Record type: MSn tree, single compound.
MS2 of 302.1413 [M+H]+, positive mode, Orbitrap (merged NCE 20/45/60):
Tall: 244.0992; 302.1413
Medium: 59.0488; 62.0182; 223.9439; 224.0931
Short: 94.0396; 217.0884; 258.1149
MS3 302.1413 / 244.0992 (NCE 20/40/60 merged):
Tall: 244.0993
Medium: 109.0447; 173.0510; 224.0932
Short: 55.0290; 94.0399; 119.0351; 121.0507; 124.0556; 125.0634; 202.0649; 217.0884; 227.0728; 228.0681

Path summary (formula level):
C15H17FN5O+, minus C3H6O gives C12H11FN5+
Empirical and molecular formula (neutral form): C15H16FN5O
Which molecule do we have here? N-(5-fluoro-2-methylphenyl)-9-(2-methoxyethyl)-9H-purin-6-amine
Q: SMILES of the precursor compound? Fc1ccc(C)c(Nc2ncnc3c2ncn3CCOC)c1
